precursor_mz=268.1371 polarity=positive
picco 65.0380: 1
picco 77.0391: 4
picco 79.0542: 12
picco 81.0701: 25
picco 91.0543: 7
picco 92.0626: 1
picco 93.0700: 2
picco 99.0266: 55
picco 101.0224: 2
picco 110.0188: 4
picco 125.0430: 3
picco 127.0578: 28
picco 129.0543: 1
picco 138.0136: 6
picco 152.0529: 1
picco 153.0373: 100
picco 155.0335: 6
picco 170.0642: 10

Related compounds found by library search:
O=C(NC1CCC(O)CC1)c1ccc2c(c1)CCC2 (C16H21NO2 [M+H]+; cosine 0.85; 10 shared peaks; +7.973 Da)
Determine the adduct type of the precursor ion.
[M+H]+
Exact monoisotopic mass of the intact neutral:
267.1293
Which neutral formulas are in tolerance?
C14H21NO2S (+2.0 ppm), C9H16F3N5O (-3.3 ppm), C9H22ClN5S (+5.2 ppm), C11H19F2NO4 (+6.0 ppm); 10 CHNOPSFCl formulas within 10 ppm
Based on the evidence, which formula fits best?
C14H21NO2S
Functional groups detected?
amide; alcohol; thiophene
Assigned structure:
CCc1sc(C(=O)NC2CCC(O)CC2)cc1C
MS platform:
Bruker timsTOF Pro 2
CE:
40 eV
Collision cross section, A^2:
167.8
